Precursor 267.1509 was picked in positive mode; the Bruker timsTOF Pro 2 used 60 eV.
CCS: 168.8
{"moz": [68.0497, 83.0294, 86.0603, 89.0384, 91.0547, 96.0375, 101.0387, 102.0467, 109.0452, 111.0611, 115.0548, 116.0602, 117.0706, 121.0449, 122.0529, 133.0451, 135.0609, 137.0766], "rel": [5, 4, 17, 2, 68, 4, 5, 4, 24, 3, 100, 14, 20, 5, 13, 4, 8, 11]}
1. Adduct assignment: [M+H]+
2. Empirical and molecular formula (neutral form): C14H19FN2O2
3. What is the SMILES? Cc1ccc(C(C)NC(=O)C2CC(O)CN2)cc1F
